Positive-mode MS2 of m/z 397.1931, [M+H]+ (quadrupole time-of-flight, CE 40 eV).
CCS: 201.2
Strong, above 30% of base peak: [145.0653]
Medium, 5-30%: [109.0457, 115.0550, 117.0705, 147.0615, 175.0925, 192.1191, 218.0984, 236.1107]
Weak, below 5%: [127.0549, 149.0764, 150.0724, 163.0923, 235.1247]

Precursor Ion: C23H26FN2O3+
Fragments: 192.1191 C12H15FN+, 175.0925 C12H12F+, 145.0653 C10H9O+
Formula: C23H25FN2O3
Groups: alcohol, urea, benzene ring, piperidine, furan, aryl fluoride
Smiles: CC(NC(=O)N1CCC(O)(Cc2ccc(F)cc2)CC1)c1cc2ccccc2o1
